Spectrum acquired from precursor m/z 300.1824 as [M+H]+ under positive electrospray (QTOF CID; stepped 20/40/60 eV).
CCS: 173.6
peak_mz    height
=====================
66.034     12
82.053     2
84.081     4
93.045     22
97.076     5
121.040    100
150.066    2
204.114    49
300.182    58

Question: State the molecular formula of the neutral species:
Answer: C16H21N5O
Question: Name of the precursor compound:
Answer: 5-[3-(2-ethyl-1H-imidazol-1-yl)piperidine-1-carbonyl]-4-methylpyrimidine
Question: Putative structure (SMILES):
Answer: CCc1nccn1C1CCCN(C(=O)c2cncnc2C)C1
